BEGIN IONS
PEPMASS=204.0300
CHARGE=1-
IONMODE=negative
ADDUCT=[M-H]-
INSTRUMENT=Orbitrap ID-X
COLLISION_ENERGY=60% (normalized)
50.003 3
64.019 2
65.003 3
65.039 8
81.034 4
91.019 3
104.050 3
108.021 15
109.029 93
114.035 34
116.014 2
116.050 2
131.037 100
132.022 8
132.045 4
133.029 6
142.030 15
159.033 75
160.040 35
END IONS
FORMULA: C10H7NO4
CLASS: Phenylpropanoids and polyketides > Cinnamic acids and derivatives > Hydroxycinnamic acids and derivatives
GROUPS: carboxylic acid, phenol, nitrile, benzene ring
SMILES: N#CC(=Cc1ccc(O)c(O)c1)C(=O)O
